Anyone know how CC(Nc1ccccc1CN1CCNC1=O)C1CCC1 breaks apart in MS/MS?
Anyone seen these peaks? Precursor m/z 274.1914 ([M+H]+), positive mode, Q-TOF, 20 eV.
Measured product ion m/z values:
188.145:100
99.056:20
160.113:13
176.144:11
106.066:9
274.192:5
94.066:3
